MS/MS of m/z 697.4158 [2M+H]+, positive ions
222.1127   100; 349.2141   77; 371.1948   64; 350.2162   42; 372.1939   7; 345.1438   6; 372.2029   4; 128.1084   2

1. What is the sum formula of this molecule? C19H28N2O4
2. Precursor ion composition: C38H57N4O8+
3. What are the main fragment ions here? 349.2141 C19H29N2O4+, 222.1127 C12H16NO3+
4. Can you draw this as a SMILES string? O=C(NC1CC12CCOCC2)C1CC1C(=O)NC1CC12CCOCC2
5. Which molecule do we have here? (1R,2S)-N1,N2-bis({6-oxaspiro[2.5]octan-1-yl})cyclopropane-1,2-dicarboxamide
6. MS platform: Bruker timsTOF Pro 2
7. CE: 40 eV
8. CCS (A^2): 255.5
